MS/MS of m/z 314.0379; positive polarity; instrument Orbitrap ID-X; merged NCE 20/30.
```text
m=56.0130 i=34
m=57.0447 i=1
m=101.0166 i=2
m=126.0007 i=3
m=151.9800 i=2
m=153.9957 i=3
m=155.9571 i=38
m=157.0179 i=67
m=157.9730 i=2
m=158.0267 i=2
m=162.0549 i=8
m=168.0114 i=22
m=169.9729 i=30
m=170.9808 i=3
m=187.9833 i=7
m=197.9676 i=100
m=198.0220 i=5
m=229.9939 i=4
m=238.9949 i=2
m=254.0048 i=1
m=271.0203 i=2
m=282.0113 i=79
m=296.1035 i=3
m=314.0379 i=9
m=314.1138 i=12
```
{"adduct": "[M+H]+", "neutral_mass": "313.0303", "formula": "C10H11N5O3S2", "neutral_losses": "CH4O (methanol) to 282.0113", "smiles": "COC(=O)c1sccc1NC(=O)CSc1nnnn1C"}
